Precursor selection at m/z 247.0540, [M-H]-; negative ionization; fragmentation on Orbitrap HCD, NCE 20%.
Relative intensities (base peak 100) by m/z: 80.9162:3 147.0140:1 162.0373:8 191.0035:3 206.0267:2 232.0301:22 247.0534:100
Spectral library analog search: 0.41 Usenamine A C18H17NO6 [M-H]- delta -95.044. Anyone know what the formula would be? C12H12N2O2S. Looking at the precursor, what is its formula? C12H11N2O2S-. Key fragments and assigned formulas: 232.0301 C11H8N2O2S-. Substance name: Enoximone. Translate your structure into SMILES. CSc1ccc(C(=O)c2[nH]c(=O)[nH]c2C)cc1.
